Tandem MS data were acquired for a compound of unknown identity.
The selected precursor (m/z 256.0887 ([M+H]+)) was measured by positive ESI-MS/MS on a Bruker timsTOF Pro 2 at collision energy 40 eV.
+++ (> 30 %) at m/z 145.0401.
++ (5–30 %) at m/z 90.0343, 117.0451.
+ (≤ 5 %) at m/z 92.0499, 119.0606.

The [M+H]+ assignment implies a neutral mass of 256.0887 - 1.0073 = 255.0814 Da.
Taking C14H10FN3O from the 20 candidates at 10 ppm (+2.5 ppm error, RDBE 11).
Candidate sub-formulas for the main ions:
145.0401 C8H5N2O+, loss of C6H6FN
117.0451 C7H5N2+, loss of C7H6FNO
90.0343 C6H4N+, loss of C8H7FN2O
Give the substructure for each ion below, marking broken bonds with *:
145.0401 *C(=O)c1cnn2ccccc12
117.0451 *c1cnn2ccccc12
90.0343 *Nc1ccccc1*
The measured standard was N-(2-fluorophenyl)pyrazolo[1,5-a]pyridine-3-carboxamide (C14H10FN3O), SMILES O=C(Nc1ccccc1F)c1cnn2ccccc12.
